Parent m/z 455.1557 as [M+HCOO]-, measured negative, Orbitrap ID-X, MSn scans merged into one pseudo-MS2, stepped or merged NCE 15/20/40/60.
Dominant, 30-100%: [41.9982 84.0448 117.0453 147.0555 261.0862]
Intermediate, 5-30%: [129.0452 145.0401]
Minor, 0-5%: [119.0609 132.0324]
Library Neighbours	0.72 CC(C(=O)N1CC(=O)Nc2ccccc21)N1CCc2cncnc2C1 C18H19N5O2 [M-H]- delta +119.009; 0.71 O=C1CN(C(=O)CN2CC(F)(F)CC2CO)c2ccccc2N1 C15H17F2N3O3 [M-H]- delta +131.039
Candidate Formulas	C21H22N4O5 (-3.7 ppm), C11H25F3N6O5S (+3.8 ppm), C13H24ClFN8O4 (-4.4 ppm); 78 CHNOPSFCl formulas within 5 ppm
Formula	C21H22N4O5
Class	Amino acids, peptides, and analogues
Groups	amide; lactam; urea; benzene ring
Smiles	O=C(CCCNC(=O)N1CC(=O)Nc2ccccc21)NCc1ccc2c(c1)OCO2
